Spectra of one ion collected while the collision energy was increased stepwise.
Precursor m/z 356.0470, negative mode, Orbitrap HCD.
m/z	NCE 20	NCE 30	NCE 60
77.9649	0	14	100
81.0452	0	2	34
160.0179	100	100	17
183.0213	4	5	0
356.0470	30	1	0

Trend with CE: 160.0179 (C4H6N3O2S-) dominant early, 77.9649 (NO2S-) dominant late.
Q: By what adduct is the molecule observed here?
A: [M-H]-
Q: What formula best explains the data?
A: C14H16ClN3O4S
Q: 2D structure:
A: Cn1cc(S(=O)(=O)NCC(Cc2cccc(Cl)c2)C(=O)O)cn1
